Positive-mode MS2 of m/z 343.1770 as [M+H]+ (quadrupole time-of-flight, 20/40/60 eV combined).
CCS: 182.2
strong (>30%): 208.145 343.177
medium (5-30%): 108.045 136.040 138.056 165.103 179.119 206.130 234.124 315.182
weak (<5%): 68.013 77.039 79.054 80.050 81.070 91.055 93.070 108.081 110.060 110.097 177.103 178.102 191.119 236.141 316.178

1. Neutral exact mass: 342.1692
2. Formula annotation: C18H22N4O3
3. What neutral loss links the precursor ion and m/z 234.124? C6H7NO
4. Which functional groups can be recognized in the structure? amide, pyrrolidine
5. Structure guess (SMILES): CCc1nnc(C23CCCC2CN(C(=O)c2conc2C2CC2)C3)o1
